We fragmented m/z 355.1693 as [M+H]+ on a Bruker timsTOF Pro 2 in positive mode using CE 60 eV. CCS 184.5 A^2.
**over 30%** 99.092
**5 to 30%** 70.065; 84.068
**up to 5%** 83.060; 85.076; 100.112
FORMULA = C17H26N2O4S
NAME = 4-ethyl-3-{[4-(2-methylpropyl)piperazin-1-yl]sulfonyl}benzoic acid
SMILES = CCc1ccc(C(=O)O)cc1S(=O)(=O)N1CCN(CC(C)C)CC1
